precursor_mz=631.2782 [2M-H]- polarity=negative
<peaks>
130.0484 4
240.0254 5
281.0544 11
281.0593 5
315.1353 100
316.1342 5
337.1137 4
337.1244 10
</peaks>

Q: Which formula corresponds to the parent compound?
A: C17H20N2O4
Q: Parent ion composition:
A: C34H39N4O8-
Q: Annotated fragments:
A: 315.1353 C17H19N2O4-
Q: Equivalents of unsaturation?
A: 9
Q: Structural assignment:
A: C1CN(C(=O)CCc2c[nH]c3ccc(C)cc23)CC(C(=O)O)O1
Q: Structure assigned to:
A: 4-[3-(5-methyl-1H-indol-3-yl)propanoyl]morpholine-2-carboxylic acid
Q: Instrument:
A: Bruker timsTOF Pro 2
Q: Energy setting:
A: 40 eV
Q: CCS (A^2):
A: 240.0
